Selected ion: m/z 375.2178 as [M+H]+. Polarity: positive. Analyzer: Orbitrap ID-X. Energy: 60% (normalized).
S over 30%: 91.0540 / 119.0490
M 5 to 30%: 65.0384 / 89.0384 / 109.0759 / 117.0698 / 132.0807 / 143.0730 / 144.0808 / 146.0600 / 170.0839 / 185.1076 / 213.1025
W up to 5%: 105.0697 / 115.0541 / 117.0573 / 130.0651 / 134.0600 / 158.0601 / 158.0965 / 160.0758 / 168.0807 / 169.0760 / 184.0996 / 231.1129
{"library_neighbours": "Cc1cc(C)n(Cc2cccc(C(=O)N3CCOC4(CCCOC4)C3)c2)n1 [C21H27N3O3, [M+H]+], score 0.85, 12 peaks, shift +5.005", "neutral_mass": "374.2107", "formula": "C23H26N4O", "precursor_ion": "C23H27N4O+", "fragments": "213.1025 C13H13N2O+, 185.1076 C12H13N2+, 170.0839 C11H10N2+, 146.0600 C9H8NO+, 144.0808 C10H10N+, 119.0490 C8H7O+, 109.0759 C6H9N2+, 91.0540 C7H7+", "smiles": "Cc1cc(C)n(Cc2cccc(C(=O)N3CC(N)C(c4ccccc4)C3)c2)n1"}
